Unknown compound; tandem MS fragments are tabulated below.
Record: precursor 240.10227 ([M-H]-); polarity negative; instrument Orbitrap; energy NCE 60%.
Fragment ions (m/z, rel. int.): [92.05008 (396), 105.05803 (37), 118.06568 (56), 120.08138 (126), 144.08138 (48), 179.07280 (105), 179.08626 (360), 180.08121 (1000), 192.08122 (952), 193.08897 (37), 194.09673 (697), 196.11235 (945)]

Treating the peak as [M-H]- leaves a neutral of 240.10227 + 1.0073 = 241.1095 Da.
Even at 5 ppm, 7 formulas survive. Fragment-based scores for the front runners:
C10H16ClN5 +0.5 ppm, 14%
C15H15NO2 -3.0 ppm, 98%
C8H12FN7O +3.4 ppm, 37%
C6H17FN5O2P -3.5 ppm, 89%
Going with C15H15NO2 here - most fragments fit it, -3.0 ppm off, RDBE 9.
Fragment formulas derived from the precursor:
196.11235 C14H14N-, loss of carbon dioxide (CO2)
194.09673 C14H12N-, loss of formic acid (or H2O + CO) (CH2O2)
192.08122 C14H10N-, loss of CH4O2
180.08121 C13H10N-, loss of C2H4O2
179.08626 C14H11-, loss of CH3NO2
120.08138 C8H10N-, loss of C7H4O2
92.05008 C6H6N-, loss of C9H8O2
What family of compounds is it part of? Benzenoids > Benzene and substituted derivatives > Benzoic acids and derivatives
Output: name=mefenamic acid; formula=C15H15NO2; smiles=Cc1cccc(Nc2ccccc2C(=O)O)c1C
